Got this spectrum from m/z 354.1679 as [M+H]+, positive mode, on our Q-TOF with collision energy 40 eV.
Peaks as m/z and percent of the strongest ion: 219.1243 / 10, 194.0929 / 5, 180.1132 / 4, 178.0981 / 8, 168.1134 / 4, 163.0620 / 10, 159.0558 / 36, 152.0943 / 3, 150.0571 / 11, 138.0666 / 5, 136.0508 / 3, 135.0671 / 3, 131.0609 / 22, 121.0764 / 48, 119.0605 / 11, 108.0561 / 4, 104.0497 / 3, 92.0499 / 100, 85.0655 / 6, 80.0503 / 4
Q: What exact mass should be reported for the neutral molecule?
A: 353.1600
Q: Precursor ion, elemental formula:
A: C17H20N7O2+
Q: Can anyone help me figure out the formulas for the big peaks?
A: 178.0981 C9H12N3O+, 159.0558 C9H7N2O+, 138.0666 C6H8N3O+, 131.0609 C8H7N2+, 121.0764 C7H9N2+, 119.0605 C7H7N2+, 92.0499 C6H6N+, 85.0655 C5H9O+
Q: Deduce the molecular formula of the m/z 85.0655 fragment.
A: C5H9O+
Q: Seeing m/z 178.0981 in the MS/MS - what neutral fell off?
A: C8H8N4O
Q: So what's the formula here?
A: C17H19N7O2
Q: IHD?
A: 12
Q: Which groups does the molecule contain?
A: amide, pyridine, pyrazole
Q: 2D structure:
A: O=C(Nc1cnn(CC2CCCO2)c1)c1cn(Cc2ccccn2)nn1
